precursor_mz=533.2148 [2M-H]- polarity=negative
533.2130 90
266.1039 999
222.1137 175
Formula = C13H17NO5
Fragments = 266.1039 C13H16NO5-; 222.1137 C12H16NO3-
Smiles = O=C(O)c1ccc(C(=O)NCC2CCCCC2O)o1
Name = 5-{[(2-hydroxycyclohexyl)methyl]carbamoyl}furan-2-carboxylic acid
Instrument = Bruker timsTOF Pro 2
Collision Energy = 20 eV
Ccs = 230.6
